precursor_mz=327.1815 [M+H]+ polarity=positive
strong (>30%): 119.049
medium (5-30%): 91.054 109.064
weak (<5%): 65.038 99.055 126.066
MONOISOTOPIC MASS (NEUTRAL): 326.1743
Suggest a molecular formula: C18H22N4O2
What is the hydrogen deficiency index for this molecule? 10
Moieties: amide; methoxy; benzene ring; piperidine; pyrimidine
Canonical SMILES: COc1cc(NC2CCN(C(=O)c3cccc(C)c3)CC2)ncn1
Instrument: Orbitrap ID-X
Which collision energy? 60% (normalized)
